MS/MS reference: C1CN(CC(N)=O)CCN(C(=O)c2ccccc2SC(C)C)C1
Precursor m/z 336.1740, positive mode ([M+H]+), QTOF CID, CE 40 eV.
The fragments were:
179.052(6) (C10H11OS+); 163.039(8); 161.043(100) (C10H9S+); 137.042(4) (C8H9S+); 137.006(36) (C7H5OS+); 135.027(12) (C8H7S+); 128.063(11); 109.011(4) (C6H5S+)
Collision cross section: 174.8
